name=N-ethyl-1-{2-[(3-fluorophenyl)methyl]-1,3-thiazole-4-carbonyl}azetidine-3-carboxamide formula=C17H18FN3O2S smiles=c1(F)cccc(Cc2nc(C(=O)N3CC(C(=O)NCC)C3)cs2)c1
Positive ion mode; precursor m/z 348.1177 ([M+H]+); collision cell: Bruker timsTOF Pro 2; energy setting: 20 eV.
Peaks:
100.0764  3 C5H10NO+, 130.0871  6, 220.0232  31 C11H7FNOS+, 237.0495  4 C11H10FN2OS+, 249.0497  30 C12H10FN2OS+, 277.0811  4 C14H14FN2OS+, 291.0603  11 C14H12FN2O2S+, 303.0606  6 C15H12FN2O2S+, 348.1186  100 C17H19FN3O2S+
CCS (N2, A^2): 182.9
